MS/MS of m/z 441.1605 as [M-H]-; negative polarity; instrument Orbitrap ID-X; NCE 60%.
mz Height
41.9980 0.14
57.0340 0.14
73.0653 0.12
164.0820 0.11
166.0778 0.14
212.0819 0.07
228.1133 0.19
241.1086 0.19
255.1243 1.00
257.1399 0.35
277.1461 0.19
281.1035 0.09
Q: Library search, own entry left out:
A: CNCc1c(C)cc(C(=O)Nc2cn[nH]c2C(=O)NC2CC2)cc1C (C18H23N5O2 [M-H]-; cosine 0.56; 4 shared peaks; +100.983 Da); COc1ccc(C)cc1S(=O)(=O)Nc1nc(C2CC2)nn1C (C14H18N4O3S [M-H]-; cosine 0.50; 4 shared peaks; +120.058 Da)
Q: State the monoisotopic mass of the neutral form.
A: 442.1686
Q: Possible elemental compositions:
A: C22H32ClFN2S2 (-0.4 ppm), C23H27F4O2P (-1.6 ppm), C19H27FN4O5S (-1.9 ppm), C17H30O13 (-2.0 ppm); 112 CHNOPSFCl formulas within 5 ppm
Q: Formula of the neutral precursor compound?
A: C19H27FN4O5S
Q: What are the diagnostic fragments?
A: 41.9980 = cyanate
Q: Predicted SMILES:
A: CN1c2cc(F)c(NC(=O)C3CCCN(C(=O)OC(C)(C)C)C3)cc2N(C)S1(=O)=O
